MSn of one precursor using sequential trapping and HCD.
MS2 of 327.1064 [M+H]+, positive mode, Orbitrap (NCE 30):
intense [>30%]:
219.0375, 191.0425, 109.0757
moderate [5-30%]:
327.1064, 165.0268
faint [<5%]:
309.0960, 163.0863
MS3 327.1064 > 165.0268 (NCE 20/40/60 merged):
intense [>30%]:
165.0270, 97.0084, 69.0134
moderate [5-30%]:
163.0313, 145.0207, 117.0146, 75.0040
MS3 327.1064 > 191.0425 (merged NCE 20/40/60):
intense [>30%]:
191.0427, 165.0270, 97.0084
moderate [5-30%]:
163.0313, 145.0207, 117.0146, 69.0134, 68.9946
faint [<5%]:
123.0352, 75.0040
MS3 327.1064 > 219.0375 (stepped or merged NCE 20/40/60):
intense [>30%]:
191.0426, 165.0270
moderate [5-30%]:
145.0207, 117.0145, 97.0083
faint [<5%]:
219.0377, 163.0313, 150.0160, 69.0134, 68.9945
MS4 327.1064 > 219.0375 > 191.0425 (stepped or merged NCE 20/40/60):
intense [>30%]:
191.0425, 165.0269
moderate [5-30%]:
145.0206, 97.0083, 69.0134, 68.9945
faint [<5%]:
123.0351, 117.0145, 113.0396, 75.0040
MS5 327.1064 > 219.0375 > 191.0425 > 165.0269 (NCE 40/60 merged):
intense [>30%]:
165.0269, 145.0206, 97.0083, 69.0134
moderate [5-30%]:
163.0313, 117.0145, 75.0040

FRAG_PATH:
C14H14F3N4O2+ -(C9H10N2O)-> C5H4F3N2O+
C14H14F3N4O2+ -(C7H8N2O)-> C7H6F3N2O+
C14H14F3N4O2+ -(C6H8N2)-> C8H6F3N2O2+ -(CO)-> C7H6F3N2O+ -(C2H2)-> C5H4F3N2O+
Q: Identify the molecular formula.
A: C14H13F3N4O2
Q: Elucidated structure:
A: Cc1ccc(NC(=O)C(C)n2nc(C(F)(F)F)ccc2=O)nc1
